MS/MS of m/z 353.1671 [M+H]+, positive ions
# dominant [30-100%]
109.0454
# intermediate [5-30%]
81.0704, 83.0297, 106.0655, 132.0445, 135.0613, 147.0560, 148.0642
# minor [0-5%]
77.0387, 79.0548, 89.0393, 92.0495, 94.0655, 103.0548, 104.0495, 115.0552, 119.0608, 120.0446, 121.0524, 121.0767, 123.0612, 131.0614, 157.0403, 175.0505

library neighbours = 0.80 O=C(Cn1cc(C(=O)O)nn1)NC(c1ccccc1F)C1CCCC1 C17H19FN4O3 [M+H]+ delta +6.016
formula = C21H21FN2O2
diagnostic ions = 109.0454 = fluorobenzyl
groups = amide, lactam, benzene ring, aryl fluoride
smiles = O=C1NCc2ccc(NC(=O)C3(c4cccc(F)c4)CCCCC3)cc21
instrument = Bruker timsTOF Pro 2
collision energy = 60 eV
ccs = 194.7
